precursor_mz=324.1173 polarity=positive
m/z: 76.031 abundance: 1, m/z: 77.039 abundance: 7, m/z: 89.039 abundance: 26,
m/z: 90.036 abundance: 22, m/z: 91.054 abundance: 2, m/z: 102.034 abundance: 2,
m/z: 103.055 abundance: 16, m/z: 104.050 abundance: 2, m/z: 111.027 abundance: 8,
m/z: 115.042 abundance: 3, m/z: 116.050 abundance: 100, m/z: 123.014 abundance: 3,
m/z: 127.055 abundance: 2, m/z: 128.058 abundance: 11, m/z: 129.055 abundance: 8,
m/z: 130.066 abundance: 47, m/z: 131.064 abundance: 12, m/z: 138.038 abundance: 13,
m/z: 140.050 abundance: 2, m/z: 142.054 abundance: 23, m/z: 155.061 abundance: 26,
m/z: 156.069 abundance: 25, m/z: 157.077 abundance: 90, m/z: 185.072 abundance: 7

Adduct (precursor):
[M+H]+
Which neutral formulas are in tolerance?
C10H19ClFN7S (+1.6 ppm), C18H17N3OS (+2.4 ppm), C10H21F3NO5P (-2.8 ppm), C9H20F3N3O4S (-8.2 ppm); 54 CHNOPSFCl formulas within 10 ppm
Formula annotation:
C18H17N3OS
Calculate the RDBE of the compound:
12
Structure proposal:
CSc1ccc(NC(=O)c2cccc(-n3ccc(C)n3)c2)cc1
Instrument:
Bruker timsTOF Pro 2
CE:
60 eV
Collision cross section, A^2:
184.5
